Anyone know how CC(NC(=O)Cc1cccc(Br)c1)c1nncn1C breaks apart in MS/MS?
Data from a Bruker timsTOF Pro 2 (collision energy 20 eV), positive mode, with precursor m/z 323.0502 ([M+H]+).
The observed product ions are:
M (5 to 30%) at m/z 110.072 [C5H8N3+].
S (over 30%) at m/z 84.056 [C3H6N3+], 127.098 [C5H11N4+], 323.051 [C13H16BrN4O+].
